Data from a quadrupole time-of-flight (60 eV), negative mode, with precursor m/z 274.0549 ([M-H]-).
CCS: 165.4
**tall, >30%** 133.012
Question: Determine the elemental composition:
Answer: C14H13NO3S
Question: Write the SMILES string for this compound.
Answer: OC(=O)C1CCCN1C(=O)c1cc2ccccc2s1
